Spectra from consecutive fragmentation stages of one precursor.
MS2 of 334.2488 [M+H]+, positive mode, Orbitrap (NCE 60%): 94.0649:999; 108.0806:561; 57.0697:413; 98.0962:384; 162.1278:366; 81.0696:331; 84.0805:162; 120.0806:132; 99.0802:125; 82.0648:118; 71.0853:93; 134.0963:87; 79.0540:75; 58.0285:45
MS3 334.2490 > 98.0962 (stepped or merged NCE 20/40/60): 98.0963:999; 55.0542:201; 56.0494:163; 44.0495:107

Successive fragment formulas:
C19H32N3O2+ -(C13H20N2O2)-> C6H12N+
Question: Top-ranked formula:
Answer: C19H31N3O2
Question: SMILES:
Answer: C1CCCC(c2cccn2C)N(C(=O)CNC(=O)CC(C)(C)C)C1
